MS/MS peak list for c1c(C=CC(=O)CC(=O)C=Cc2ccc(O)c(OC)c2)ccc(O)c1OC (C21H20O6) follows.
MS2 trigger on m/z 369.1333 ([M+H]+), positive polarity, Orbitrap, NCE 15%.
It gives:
strong (>30%): 177.055 285.113 245.081 175.076
medium (5-30%): 369.133 219.066 161.060 151.076
